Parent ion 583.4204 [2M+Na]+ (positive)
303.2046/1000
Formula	C16H28N2O2
Precursor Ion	C32H56N4NaO4+
Fragments	303.2046 C16H28N2NaO2+
Rdbe	4
Instrument	Bruker timsTOF Pro 2
Collision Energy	stepped 20/40/60 eV
Ccs	240.9
